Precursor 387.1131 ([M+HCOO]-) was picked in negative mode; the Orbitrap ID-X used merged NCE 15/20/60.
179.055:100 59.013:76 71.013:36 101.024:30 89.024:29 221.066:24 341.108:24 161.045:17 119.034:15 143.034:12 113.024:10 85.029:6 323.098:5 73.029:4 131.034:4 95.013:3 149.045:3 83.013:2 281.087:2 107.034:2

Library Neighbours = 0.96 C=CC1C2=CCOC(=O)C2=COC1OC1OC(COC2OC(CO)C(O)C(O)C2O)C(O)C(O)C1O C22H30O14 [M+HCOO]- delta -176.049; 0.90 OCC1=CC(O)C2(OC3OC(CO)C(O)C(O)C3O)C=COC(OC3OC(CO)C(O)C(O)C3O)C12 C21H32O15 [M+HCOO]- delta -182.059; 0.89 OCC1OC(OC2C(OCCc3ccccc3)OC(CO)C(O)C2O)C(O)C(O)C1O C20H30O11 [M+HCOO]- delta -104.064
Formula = C12H22O11
Precursor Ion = C13H23O13-
Fragments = 341.108 C12H21O11-; 221.066 C8H13O7-; 179.055 C6H11O6-; 161.045 C6H9O5-; 101.024 C4H5O3-; 89.024 C3H5O3-; 71.013 C3H3O2-; 59.013 C2H3O2-
Smiles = OCC1OC(OCC2OC(O)(CO)C(O)C2O)C(O)C(O)C1O
Name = 6-O-alpha-D-glucopyranosyl-beta-D-fructofuranose
